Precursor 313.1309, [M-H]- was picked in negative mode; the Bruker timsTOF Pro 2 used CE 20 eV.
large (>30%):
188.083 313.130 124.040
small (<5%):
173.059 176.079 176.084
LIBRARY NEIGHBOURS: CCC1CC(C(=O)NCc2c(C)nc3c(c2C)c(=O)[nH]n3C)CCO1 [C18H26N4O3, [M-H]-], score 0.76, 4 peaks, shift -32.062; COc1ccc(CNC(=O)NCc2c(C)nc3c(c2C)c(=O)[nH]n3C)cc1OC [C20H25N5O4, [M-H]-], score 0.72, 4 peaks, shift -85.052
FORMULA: C16H18N4O3
FRAGMENTS: 188.083 C10H10N3O-; 124.040 C6H6NO2-
SMILES: Cc1nc2c(c(C)c1CNC(=O)Cc1ccco1)c(=O)[nH]n2C
